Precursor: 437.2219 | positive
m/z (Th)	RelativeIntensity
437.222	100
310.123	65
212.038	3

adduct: [M+H]+
candidate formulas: C21H32N4O4S (+0.5 ppm), C29H28N2O2 (-1.0 ppm), C20H34ClFN2O5 (+1.4 ppm), C22H33F4O2P (-1.8 ppm); 67 CHNOPSFCl formulas within 5 ppm
formula: C21H32N4O4S
rdbe: 8
smiles: C(=O)(CN1CCN(C(=O)c2ccc(C)c(NS(C)(=O)=O)c2)CC1)N1CCCCCC1
instrument: Orbitrap ID-X
collision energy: 20% (normalized)
